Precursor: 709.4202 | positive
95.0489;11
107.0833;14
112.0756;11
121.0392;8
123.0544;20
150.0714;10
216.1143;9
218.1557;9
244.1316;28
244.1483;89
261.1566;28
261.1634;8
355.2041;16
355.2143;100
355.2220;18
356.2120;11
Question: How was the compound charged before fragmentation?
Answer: [2M+H]+
Question: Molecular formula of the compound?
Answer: C20H26N4O2
Question: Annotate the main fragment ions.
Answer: 355.2143 C20H27N4O2+, 218.1557 C14H20NO+, 123.0544 C6H7N2O+, 112.0756 C6H10NO+, 95.0489 C6H7O+
Question: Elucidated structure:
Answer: C=Cn1nccc1C(=O)N1CCC2CCC(NC(=O)C34CC(C3)C4)C1C2
Question: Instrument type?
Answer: Bruker timsTOF Pro 2
Question: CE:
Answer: 60 eV
Question: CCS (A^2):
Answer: 276.8
